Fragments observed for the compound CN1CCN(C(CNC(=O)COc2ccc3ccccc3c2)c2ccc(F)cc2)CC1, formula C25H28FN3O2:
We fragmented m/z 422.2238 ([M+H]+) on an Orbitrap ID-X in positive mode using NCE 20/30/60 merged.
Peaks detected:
strong (>30%): 101.1071 129.0698 138.0712 150.0713 157.0647 322.1235 422.2225
medium (5-30%): 123.0602 135.0603 145.0647 155.0602 185.0597
